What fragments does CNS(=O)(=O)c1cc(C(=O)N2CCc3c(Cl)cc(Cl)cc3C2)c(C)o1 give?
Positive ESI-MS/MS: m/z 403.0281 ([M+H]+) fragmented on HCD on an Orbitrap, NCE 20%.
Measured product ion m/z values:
1) 403.0282 [1000] C16H17Cl2N2O4S+
2) 202.0170 [771] C7H8NO4S+
3) 81.0334 [126] C5H5O+
4) 227.9977 [114] C10H8Cl2NO+
5) 310.0406 [77] C15H14Cl2NO2+
6) 280.0295 [77] C14H12Cl2NO+
7) 53.0386 [73] C4H5+
8) 324.0199 [66]
